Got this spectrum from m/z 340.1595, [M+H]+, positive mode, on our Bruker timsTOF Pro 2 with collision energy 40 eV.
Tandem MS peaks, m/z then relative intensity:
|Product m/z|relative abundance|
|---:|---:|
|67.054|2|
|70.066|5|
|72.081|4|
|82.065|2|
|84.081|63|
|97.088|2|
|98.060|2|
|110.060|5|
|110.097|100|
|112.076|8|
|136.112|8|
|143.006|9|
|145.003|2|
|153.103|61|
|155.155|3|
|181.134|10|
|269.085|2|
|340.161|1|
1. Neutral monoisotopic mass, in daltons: 339.1514
2. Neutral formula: C17H23ClFN3O
3. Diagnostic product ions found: 84.081 = tetrahydropyridinium (piperidine type); 70.066 = pyrrolinium (proline/pyrrolidine immonium)
4. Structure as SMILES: O=C(NCc1ccc(Cl)cc1F)N1CCC(N2CCCC2)CC1
